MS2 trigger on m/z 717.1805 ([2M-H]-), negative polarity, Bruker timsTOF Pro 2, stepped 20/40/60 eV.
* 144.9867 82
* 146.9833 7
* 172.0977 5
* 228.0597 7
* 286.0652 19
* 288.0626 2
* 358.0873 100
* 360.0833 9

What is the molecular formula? C16H19ClFNO5. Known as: 3-[2-(3-chloro-4-fluorophenoxy)-N-(oxan-4-yl)acetamido]propanoic acid. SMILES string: O=C(O)CCN(C(=O)COc1ccc(F)c(Cl)c1)C1CCOCC1.
